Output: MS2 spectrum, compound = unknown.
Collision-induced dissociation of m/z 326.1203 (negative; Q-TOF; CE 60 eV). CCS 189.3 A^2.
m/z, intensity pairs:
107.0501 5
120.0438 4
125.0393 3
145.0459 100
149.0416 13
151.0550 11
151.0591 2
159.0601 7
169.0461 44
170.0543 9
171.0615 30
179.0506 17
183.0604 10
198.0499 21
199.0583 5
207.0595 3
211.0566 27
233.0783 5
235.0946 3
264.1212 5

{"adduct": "[M-H]-", "formula": "C19H18FNO3", "smiles": "O=C(O)C1C2CN(C(=O)CCc3ccc(F)c4ccccc34)CC21"}
